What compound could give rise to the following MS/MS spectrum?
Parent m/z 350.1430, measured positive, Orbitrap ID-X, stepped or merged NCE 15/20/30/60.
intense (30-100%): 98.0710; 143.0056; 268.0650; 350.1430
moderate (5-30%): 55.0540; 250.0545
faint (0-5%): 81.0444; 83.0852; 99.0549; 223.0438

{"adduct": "[M+H]+", "formula": "C18H21ClFN3O", "groups": "amide, benzene ring, pyrazole, aryl fluoride, aryl chloride", "smiles": "Cc1cc(NC(=O)Cc2ccc(F)c(Cl)c2)n(C2CCCCC2)n1"}
